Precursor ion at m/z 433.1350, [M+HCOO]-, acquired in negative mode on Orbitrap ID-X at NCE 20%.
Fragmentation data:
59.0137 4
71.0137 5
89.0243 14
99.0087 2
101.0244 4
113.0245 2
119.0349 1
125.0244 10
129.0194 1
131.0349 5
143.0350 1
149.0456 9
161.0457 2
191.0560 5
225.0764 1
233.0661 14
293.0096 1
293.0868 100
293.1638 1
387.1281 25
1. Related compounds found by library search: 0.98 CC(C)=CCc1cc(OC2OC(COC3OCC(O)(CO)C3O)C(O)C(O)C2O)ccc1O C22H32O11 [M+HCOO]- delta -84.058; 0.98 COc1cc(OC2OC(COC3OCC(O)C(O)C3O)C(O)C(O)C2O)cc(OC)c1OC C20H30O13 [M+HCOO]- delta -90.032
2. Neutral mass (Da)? 388.1369
3. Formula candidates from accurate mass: C17H24O10 (-0.4 ppm), C16H25ClF4N2S (+1.3 ppm), C23H26Cl2O (+1.9 ppm), C12H24ClF2N6O2P (+3.4 ppm), C16H28ClF2O4P (-3.6 ppm); 62 CHNOPSFCl formulas within 5 ppm
4. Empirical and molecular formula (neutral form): C17H24O10
5. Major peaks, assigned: 387.1281 C17H23O10-; 293.0868 C11H17O9-; 233.0661 C9H13O7-; 125.0244 C6H5O3-; 89.0243 C3H5O3-
6. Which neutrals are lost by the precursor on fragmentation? CH2O2 (formic acid from the adduct) to 387.1281
7. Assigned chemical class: Carbohydrates and carbohydrate conjugates
8. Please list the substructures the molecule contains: alcohol, glycoside, benzene ring
9. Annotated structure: OC1(CO)COC(OCC2OC(Oc3ccccc3)C(O)C(O)C2O)C1O
